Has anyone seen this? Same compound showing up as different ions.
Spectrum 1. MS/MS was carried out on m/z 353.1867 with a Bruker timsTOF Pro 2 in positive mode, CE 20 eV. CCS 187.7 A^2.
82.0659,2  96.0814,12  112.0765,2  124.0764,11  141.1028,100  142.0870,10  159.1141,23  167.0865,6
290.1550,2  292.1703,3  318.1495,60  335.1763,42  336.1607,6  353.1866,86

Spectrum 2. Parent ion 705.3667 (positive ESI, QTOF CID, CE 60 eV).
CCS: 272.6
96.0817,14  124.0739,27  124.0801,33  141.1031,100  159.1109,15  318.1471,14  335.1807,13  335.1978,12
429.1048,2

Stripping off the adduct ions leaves 352.1794 from 353.1867 as [M+H]+; 352.1797 from 705.3667 as [2M+H]+.
{"formula": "C21H24N2O3", "fragments": "from the [M+H]+ precursor, 335.1763 C21H23N2O2+; 318.1495 C21H20NO2+; 159.1141 C7H15N2O2+; 141.1028 C7H13N2O+; 96.0814 C6H10N+", "smiles": "NC(=O)CC1(O)CCCN(C(=O)Cc2ccc(-c3ccccc3)cc2)C1"}
